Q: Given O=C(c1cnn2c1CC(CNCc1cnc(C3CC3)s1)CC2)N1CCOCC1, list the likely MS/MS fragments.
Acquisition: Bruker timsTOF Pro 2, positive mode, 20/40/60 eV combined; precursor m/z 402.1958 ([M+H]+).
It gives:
{{70.995, 2} {94.065, 8} {104.050, 4} {105.058, 11} {111.027, 9} {123.014, 5} {126.037, 2} {138.038, 100} {140.034, 6} {190.098, 4} {277.166, 2} {315.128, 3} {402.196, 28}}
